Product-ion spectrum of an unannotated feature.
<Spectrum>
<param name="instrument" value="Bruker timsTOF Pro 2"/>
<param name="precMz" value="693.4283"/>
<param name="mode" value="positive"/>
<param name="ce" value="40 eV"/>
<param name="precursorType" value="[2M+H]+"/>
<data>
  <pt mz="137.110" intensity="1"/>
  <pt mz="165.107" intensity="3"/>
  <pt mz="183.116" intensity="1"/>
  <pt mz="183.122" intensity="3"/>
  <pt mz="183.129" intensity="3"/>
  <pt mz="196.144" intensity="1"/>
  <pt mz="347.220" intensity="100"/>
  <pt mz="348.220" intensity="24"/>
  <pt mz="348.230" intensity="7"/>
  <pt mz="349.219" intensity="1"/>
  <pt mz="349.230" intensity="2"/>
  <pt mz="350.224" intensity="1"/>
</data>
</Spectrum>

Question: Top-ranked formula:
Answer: C17H26N6O2
Question: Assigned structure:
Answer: [nH]1ncnc1C1CCOC1CN(C)C(=O)Cc1c(C)nn(CC)c1C
